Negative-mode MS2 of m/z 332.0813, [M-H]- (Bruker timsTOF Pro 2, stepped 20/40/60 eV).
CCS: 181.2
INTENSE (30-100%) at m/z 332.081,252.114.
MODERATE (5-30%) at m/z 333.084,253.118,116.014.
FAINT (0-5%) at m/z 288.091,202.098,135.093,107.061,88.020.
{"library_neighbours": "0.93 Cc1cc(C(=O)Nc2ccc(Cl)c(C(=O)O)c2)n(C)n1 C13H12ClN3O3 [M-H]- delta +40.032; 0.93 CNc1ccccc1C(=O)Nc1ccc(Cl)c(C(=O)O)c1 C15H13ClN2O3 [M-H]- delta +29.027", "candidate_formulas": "C16H16ClN3O3 (+1.7 ppm), C13H23Cl2F2NS (-3.2 ppm), C11H17Cl2N7O (+4.2 ppm), C13H16FNO8 (+7.8 ppm); 75 CHNOPSFCl formulas within 10 ppm", "formula": "C16H16ClN3O3", "rdbe": "10", "smiles": "Cc1ncc(C(=O)Nc2ccc(Cl)c(C(=O)O)c2)c(C(C)C)n1"}
